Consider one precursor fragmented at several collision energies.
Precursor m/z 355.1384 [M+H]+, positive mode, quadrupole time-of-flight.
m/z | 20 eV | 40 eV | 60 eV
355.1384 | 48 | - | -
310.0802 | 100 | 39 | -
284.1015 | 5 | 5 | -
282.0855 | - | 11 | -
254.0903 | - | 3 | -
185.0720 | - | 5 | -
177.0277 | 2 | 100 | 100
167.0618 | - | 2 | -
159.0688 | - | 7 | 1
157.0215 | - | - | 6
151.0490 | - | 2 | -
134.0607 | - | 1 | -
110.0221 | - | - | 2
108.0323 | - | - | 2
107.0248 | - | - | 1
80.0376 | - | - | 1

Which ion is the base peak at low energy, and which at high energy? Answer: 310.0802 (C14H11F3N3O2+) and 177.0277 (C6H4F3N2O+), respectively.
formula: C16H17F3N4O2
smiles: CCNC(=O)c1ccc(C)c(NC(=O)c2cnn(CC(F)(F)F)c2)c1
